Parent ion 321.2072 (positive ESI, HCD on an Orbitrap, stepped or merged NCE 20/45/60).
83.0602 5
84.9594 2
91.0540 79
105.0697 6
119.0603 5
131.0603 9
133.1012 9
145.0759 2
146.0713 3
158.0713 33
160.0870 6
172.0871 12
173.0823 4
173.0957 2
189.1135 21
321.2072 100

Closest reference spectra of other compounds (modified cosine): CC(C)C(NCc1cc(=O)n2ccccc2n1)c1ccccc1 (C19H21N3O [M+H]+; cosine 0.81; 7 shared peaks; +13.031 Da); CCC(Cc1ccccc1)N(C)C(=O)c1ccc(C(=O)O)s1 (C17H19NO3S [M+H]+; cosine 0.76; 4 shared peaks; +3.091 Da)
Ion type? [M+H]+
Molecule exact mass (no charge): 320.2001
Identify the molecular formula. C20H24N4
Indicative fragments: 91.0540 = benzyl/tropylium
Assigned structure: Cc1nccn1-c1ncccc1CNC(c1ccccc1)C(C)C
